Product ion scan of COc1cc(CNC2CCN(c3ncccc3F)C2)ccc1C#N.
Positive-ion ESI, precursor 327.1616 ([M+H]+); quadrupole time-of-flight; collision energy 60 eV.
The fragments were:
strong (>30%): 96.0246 125.0514 137.0515
medium (5-30%): 76.0182 89.0387 98.0399 116.0501 146.0602 149.0519 150.0590 163.0670 165.0828
CCS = 167.8
